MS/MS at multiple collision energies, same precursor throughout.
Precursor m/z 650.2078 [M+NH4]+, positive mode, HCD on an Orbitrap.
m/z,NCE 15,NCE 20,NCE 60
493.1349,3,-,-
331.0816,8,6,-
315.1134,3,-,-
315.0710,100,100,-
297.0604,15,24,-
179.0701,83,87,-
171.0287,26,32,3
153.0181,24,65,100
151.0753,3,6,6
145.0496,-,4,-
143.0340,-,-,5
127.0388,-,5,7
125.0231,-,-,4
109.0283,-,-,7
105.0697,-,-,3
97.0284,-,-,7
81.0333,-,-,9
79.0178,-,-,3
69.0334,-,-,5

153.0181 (C7H5O4+) becomes the base peak at high energy, while 315.0710 (C13H15O9+) holds that role at low energy.
- Exercise: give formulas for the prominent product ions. 315.0710 C13H15O9+, 297.0604 C13H13O8+, 179.0701 C10H11O3+, 171.0287 C7H7O5+, 153.0181 C7H5O4+
- What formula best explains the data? C30H32O15
- Compound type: Prenol lipids
- Which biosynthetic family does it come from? Terpenoids / Monoterpenoids
- Annotation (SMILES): Oc1cc(C(=O)OCC2OC(OC34CC5C6(O)CC3(C)OC(O6)C54COC(=O)c3ccccc3)C(O)C(O)C2O)cc(O)c1O
- Which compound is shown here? galloylpaeoniflorin
- Reported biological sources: Paeonia lactiflora, Paeonia suffruticosa, Paeonia veitchii, Paeonia tenuifolia and others
